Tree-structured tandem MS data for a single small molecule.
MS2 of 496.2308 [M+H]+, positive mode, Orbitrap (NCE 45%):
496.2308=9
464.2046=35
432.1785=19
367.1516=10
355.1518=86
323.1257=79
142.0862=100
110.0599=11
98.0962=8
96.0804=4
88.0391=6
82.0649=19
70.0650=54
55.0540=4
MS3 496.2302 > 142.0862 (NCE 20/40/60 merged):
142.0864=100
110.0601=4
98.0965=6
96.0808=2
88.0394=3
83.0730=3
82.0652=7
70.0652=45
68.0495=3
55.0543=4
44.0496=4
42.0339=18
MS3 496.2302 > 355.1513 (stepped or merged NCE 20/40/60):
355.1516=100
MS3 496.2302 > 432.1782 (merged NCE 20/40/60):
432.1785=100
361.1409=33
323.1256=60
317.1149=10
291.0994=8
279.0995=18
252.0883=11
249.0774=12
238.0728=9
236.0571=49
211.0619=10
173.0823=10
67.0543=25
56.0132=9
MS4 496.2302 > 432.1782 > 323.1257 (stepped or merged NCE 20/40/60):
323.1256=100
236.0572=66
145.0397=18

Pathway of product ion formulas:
C24H30N7O5+ -(C17H18N6O3)-> C7H12NO2+
C24H30N7O5+ -(C7H11NO2)-> C17H19N6O3+
C24H30N7O5+ -(C2H8O2)-> C22H22N7O3+ -(C6H7NO)-> C16H15N6O2+
From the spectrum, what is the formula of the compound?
C24H29N7O5
What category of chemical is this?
Phenylcarbamic acid esters
Suggested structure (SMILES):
COC(=O)Nc1ccc(-c2nc(N3CCOCC3)c3cnn(C4CCN(C(=O)OC)CC4)c3n2)cc1
